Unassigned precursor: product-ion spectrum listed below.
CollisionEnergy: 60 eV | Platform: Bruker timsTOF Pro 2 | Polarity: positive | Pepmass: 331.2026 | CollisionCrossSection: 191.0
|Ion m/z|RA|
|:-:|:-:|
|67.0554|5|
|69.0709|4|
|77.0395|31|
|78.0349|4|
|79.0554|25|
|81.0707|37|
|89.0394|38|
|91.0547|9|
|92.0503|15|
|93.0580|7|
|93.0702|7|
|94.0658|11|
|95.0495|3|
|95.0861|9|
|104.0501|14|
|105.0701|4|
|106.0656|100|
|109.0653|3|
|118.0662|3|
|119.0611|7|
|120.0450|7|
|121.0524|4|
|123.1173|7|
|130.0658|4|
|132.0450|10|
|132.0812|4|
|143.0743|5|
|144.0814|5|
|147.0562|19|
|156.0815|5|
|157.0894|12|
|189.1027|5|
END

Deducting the [M+H]+ adduct from the precursor gives 331.2026 - 1.0073 = 330.1953 Da.
25 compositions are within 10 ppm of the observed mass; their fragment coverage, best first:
C19H26N2O3 +3.0 ppm, 93%
C13H27N6O2P +6.1 ppm, 87%
C12H23FN8O2 +7.6 ppm, 87%
C14H24F2N6O -8.0 ppm, 87%
C17H23FN6 -4.5 ppm, 82%
The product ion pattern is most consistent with C19H26N2O3 (mass error +3.0 ppm, RDBE 8).
Annotated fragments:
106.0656 C7H8N+, loss of C12H19NO3
89.0394 C7H5+, loss of C12H22N2O3
81.0707 C6H9+, loss of C13H18N2O3
79.0554 C6H7+, loss of C13H20N2O3
77.0395 C6H5+, loss of C13H22N2O3; phenyl
Cleaved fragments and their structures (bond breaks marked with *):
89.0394 *Cc1ccc(*)cc1
79.0554 *c1ccc(*)cc1
77.0395 *c1ccc(*)cc1
Everything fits COC(=O)NCc1ccc(NC(=O)C2C(C=C(C)C)C2(C)C)cc1, a C19H26N2O3 molecule.
